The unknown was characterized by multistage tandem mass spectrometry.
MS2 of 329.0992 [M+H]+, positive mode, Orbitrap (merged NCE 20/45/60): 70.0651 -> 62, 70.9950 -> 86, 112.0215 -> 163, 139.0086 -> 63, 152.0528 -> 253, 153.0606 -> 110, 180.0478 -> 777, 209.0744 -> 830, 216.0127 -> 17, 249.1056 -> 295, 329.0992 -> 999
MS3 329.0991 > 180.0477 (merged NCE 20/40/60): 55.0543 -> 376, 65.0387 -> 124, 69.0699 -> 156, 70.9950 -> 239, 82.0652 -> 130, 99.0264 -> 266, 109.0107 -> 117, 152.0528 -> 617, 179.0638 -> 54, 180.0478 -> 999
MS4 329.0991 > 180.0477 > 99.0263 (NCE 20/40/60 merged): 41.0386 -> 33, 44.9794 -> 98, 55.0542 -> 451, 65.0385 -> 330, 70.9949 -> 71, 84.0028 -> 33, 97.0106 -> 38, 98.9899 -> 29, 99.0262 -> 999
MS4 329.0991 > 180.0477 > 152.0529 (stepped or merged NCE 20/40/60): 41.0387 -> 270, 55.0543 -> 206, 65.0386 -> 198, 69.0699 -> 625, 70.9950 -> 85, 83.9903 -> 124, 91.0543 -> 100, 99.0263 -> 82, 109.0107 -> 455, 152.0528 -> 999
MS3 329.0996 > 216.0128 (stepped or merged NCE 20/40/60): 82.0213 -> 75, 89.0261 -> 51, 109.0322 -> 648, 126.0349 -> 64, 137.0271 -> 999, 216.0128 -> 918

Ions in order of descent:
C14H21N2O3S2+ -(C5H11NO2S)-> C9H10NOS+ -(C4H3NO)-> C5H7S+
C14H21N2O3S2+ -(C5H11NO2S)-> C9H10NOS+ -(CO)-> C8H10NS+
Empirical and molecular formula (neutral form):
C14H20N2O3S2
Resolved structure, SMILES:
Cc1nc(CC2CC2)sc1C(=O)N1CCC(S(C)(=O)=O)C1
